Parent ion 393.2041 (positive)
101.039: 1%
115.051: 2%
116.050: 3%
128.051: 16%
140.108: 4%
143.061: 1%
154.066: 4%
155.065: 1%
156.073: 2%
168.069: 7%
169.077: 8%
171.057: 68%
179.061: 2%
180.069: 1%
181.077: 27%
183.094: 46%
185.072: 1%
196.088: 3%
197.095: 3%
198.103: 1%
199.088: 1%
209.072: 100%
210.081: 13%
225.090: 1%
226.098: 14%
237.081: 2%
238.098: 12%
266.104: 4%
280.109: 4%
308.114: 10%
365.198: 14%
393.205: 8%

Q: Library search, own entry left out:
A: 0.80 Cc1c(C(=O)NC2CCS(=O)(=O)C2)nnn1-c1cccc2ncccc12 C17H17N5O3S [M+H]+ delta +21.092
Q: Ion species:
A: [M+H]+
Q: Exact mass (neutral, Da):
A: 392.1961
Q: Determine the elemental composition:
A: C21H24N6O2
Q: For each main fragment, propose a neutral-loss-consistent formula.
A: 308.114 C16H14N5O2+; 210.081 C11H8N5+; 128.051 C9H6N+
Q: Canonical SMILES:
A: Cc1c(C(=O)NCCC(=O)NC2CCCC2)nnn1-c1cccc2ncccc12
Q: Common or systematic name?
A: N-cyclopentyl-3-{[5-methyl-1-(quinolin-5-yl)-1H-1,2,3-triazol-4-yl]formamido}propanamide
Q: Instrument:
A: Bruker timsTOF Pro 2
Q: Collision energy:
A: stepped 20/40/60 eV
Q: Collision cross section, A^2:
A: 213.5
